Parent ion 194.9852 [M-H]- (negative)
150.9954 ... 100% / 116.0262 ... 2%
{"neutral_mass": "195.9927", "candidate_formulas": "C7H7ClF2S (-0.1 ppm), C8H5O4P (-0.4 ppm), C9H5ClO3 (-1.3 ppm), C5H3F3N2OS (+3.4 ppm); 5 CHNOPSFCl formulas within 5 ppm", "formula": "C9H5ClO3", "fragments": "150.9954 C8H4ClO-", "neutral_losses": "CO2 (carbon dioxide) to 150.9954", "groups": "carboxylic acid, benzene ring, furan, aryl chloride", "smiles": "C(=O)(O)c1c(Cl)oc2ccccc12", "name": "2-chloro-1-benzofuran-3-carboxylic acid", "instrument": "Orbitrap ID-X", "collision_energy": "merged NCE 15/20/60"}
